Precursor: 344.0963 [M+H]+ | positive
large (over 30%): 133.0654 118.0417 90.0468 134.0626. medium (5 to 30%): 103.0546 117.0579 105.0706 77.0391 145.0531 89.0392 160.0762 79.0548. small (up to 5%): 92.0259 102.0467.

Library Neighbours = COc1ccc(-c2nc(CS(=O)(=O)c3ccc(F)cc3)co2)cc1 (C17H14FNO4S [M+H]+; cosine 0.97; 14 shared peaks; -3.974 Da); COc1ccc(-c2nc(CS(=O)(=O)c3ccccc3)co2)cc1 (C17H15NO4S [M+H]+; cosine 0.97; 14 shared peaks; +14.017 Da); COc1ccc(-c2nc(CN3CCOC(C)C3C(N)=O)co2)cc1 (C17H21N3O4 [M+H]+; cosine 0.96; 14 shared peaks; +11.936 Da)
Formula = C18H17NO4S
Fragments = 145.0531 C9H7NO+, 117.0579 C8H7N+, 90.0468 C7H6+, 89.0392 C7H5+, 77.0391 C6H5+
Rdbe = 11
Smiles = c1cc(OC)ccc1-c1nc(CS(=O)(=O)c2ccc(C)cc2)co1
Name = 2-(4-methoxyphenyl)-4-[(4-methylbenzenesulfonyl)methyl]-1,3-oxazole
Instrument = Bruker timsTOF Pro 2
Collision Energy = 60 eV
Ccs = 179.6
